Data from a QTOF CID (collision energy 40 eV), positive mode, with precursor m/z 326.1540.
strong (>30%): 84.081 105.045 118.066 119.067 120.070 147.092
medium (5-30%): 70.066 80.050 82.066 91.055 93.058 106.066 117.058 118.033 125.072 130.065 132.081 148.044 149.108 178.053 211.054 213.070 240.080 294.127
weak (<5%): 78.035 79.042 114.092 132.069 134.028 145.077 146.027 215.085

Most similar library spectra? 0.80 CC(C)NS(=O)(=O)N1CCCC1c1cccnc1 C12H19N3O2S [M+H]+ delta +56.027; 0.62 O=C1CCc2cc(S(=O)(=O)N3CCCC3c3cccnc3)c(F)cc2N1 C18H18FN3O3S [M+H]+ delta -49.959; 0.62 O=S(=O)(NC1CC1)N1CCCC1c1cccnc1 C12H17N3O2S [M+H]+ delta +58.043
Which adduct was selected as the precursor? [M+H]+
Monoisotopic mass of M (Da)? 325.1460
Candidate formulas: C23H19NO (+0.2 ppm), C15H23N3O3S (+2.2 ppm), C13H25FNO5P (+4.0 ppm), C16H24NO4P (+7.5 ppm); 36 CHNOPSFCl formulas within 10 ppm
Empirical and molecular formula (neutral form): C15H23N3O3S
Give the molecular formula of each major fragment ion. 147.092 C9H11N2+; 118.066 C8H8N+; 105.045 C6H5N2+
Loss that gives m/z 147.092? C6H13NO3S
Do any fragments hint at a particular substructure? 84.081 = tetrahydropyridinium (piperidine type)
RDB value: 6
Chemical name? 3-{1-[(4-methoxypiperidin-1-yl)sulfonyl]pyrrolidin-2-yl}pyridine
Structure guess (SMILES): COC1CCN(S(=O)(=O)N2CCCC2c2cccnc2)CC1
